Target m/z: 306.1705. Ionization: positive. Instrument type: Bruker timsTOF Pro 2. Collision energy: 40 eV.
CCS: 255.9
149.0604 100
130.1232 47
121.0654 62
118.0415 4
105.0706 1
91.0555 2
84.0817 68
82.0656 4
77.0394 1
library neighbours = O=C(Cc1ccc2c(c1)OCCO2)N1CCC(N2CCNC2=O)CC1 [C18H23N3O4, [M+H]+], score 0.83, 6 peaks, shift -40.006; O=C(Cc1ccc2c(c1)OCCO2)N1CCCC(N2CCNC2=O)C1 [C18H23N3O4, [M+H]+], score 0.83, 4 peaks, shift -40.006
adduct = [M+H]+
candidate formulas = C17H23NO4 (+1.7 ppm), C15H25F2NOS (+2.4 ppm), C15H20FN5O (-6.4 ppm), C17H24ClN3 (-8.7 ppm); 18 CHNOPSFCl formulas within 10 ppm
formula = C17H23NO4
diagnostic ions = 91.0555 = benzyl/tropylium
rdbe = 7
smiles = CCOCC1CCN(C(=O)Cc2ccc(C(=O)OC)cc2)C1
name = methyl 4-{2-[3-(ethoxymethyl)pyrrolidin-1-yl]-2-oxoethyl}benzoate
